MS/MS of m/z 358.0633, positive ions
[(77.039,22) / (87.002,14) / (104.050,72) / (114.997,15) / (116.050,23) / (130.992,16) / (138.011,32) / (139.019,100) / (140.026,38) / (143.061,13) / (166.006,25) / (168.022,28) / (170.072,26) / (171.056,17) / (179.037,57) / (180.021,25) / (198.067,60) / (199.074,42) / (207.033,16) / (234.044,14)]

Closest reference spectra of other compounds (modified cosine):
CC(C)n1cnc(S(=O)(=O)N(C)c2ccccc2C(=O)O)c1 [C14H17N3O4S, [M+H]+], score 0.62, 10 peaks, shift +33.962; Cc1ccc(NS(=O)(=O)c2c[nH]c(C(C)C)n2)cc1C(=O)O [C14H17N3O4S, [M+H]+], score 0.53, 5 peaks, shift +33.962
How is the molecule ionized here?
[M+H]+
Which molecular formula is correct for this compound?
C14H16ClN3O4S
Which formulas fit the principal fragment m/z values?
168.022 C8H7ClNO+, 166.006 C8H5ClNO+, 140.026 C7H7ClN+, 138.011 C7H5ClN+, 114.997 C3H3N2OS+, 104.050 C7H6N+, 87.002 C2H3N2S+, 77.039 C6H5+
What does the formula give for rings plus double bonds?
8
Canonical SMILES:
Cc1ccc(Cl)c(C(=O)O)c1NS(=O)(=O)c1cn(C(C)C)cn1
Which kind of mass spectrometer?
Bruker timsTOF Pro 2
Which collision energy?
60 eV
CCS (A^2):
176.5
